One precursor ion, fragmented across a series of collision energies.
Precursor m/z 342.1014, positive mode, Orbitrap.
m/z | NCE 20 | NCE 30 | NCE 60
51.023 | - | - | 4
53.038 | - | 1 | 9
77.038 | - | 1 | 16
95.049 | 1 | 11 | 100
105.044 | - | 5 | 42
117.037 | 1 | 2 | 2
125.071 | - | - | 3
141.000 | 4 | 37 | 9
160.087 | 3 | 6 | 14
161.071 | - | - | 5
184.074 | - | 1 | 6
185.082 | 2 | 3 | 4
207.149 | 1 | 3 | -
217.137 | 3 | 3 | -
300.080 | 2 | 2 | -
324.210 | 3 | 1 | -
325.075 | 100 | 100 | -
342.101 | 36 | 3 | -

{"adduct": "[M+H]+", "formula": "C16H15N5O2S", "smiles": "Cc1nc(NC(N)=NS(=O)(=O)c2ccccc2)nc2ccccc12", "name": "2-(benzenesulfonyl)-1-(4-methylquinazolin-2-yl)guanidine"}
